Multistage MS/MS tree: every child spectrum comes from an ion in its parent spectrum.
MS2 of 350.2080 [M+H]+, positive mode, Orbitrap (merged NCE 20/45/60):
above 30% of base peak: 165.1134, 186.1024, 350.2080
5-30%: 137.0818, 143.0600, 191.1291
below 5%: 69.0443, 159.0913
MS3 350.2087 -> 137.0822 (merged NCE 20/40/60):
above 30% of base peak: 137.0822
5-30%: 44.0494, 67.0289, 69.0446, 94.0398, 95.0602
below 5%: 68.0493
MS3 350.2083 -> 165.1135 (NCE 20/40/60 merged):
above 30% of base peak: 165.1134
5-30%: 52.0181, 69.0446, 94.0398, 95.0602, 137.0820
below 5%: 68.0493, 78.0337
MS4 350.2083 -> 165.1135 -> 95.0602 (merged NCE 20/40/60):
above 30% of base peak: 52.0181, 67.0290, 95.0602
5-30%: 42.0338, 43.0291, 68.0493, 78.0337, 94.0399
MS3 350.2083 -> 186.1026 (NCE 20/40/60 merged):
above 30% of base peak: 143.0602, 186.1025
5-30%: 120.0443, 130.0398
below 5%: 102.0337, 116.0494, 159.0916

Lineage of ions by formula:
C19H24N7+ -(C13H15N3)-> C6H9N4+
C19H24N7+ -(C11H11N3)-> C8H13N4+
C19H24N7+ -(C8H12N4)-> C11H12N3+
Formula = C19H23N7
Smiles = CCNc1ccnc(N2CCN(c3nc4ccccc4nc3C)CC2)n1
